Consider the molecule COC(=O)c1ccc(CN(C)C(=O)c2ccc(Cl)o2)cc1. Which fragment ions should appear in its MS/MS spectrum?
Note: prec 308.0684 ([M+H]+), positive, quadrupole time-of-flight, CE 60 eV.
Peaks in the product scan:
m/e | int | Annotation
--- | --- | ---
77.039 | 15 | C6H5+
78.047 | 10 | C6H6+
89.039 | 7 | C7H5+
90.047 | 20 | C7H6+
91.055 | 21 | C7H7+
106.042 | 5 | 
118.042 | 12 | 
121.065 | 100 | C8H9O+
128.975 | 3 | C5H2ClO2+
149.060 | 4 | C9H9O2+
CCS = 172.0
